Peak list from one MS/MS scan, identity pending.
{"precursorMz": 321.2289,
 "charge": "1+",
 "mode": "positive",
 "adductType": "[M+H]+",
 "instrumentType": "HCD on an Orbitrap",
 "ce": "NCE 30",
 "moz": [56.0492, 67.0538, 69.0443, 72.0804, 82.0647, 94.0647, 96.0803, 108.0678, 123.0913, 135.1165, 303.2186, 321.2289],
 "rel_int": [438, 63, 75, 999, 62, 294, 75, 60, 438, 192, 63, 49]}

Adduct [M+H]+ -> M = 321.2289 - 1.0073 = 320.2216 Da
Mass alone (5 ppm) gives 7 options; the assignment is C17H28N4O2, error +1.2 ppm, RDBE 6.
Fragment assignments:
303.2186 C17H27N4O+, loss of water (H2O)
135.1165 C10H15+, loss of C7H14N4O2
96.0803 C6H10N+, loss of C11H19N3O2
94.0647 C6H8N+, loss of C11H21N3O2
72.0804 C4H10N+, loss of C13H19N3O2
67.0538 C5H7+, loss of C12H22N4O2
56.0492 C3H6N+, loss of C14H23N3O2
Best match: CC(O)c1cn(C2CN(C(=O)CCCC3CCCCC3)C2)nn1 [C17H28N4O2]
Why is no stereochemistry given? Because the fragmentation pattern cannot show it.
